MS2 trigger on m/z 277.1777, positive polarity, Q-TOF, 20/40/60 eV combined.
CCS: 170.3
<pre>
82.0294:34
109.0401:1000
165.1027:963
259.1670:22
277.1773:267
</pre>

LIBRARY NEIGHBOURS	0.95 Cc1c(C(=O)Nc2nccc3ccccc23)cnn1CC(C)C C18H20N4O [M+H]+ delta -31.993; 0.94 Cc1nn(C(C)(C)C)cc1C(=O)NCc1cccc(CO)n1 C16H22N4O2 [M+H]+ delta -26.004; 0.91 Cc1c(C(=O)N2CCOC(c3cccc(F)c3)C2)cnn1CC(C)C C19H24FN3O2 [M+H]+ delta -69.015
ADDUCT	[M+H]+
FORMULA	C13H20N6O
RDBE	7
SMILES	Cc1nc(NC(=O)c2cnn(CC(C)C)c2C)n(C)n1
